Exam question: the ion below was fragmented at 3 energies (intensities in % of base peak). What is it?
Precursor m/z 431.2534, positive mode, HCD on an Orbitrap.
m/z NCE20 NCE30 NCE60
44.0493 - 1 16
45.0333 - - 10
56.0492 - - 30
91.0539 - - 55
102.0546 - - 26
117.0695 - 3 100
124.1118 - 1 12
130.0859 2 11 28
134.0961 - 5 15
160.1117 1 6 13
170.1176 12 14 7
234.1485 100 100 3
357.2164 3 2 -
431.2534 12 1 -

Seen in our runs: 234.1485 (C14H20NO2+) tops the low-energy scan, 117.0695 (C9H9+) tops the high-energy scan.
adduct: [M+H]+
formula: C24H34N2O5
class: Amino acids, peptides, and analogues
name: trandolapril
smiles: CCOC(=O)C(CCc1ccccc1)NC(C)C(=O)N1C(C(=O)O)CC2CCCCC21
